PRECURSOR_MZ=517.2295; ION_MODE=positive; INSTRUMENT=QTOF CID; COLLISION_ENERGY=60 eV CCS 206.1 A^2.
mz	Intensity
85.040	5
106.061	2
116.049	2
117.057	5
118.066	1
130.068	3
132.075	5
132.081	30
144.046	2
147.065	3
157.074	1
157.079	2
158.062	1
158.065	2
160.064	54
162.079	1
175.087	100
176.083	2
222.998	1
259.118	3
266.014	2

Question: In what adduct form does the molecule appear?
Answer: [2M+H]+
Question: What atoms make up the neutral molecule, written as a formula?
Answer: C13H14N4O2
Question: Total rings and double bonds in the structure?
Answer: 9
Question: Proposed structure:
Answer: Cc1noc(CNc2cccc3c2CCNC3=O)n1
